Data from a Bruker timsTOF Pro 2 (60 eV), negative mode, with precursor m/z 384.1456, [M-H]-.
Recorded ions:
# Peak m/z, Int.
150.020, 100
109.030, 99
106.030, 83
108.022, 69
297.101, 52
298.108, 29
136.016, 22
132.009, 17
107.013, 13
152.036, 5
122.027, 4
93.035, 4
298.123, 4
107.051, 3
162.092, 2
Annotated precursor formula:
C21H22NO6-
Loss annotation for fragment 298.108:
C4H6O2
Predicted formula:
C21H23NO6
Q: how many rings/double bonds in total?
11
Detected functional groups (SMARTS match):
carboxylic acid; amide; benzene ring
Propose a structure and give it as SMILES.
CCOc1cc(C(=O)NC2CCCOc3ccccc32)ccc1OCC(=O)O
